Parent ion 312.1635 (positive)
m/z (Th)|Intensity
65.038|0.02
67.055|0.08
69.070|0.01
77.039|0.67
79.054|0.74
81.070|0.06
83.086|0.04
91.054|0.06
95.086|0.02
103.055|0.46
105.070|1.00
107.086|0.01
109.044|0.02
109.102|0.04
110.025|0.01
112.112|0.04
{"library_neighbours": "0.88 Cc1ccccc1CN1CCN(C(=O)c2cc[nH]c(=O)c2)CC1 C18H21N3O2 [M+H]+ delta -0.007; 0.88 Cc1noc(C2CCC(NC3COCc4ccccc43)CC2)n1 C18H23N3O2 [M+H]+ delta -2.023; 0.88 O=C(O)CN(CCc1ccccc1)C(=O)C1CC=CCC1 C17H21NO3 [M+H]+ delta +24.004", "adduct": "[M+H-H2O]+", "candidate_formulas": "C16H25ClFN3O (-0.7 ppm), C16H27NO4S (+2.2 ppm), C13H25F2NO6 (+5.5 ppm); 34 CHNOPSFCl formulas within 10 ppm", "formula": "C16H27NO4S", "fragments": "105.070 C8H9+, 103.055 C8H7+, 77.039 C6H5+", "smiles": "Cc1ccc(C)c(S(=O)(=O)NC(CO)CC(O)C(C)(C)C)c1", "name": "N-(1,4-dihydroxy-5,5-dimethylhexan-2-yl)-2,5-dimethylbenzene-1-sulfonamide", "instrument": "Bruker timsTOF Pro 2", "collision_energy": "60 eV", "ccs": "164.5"}
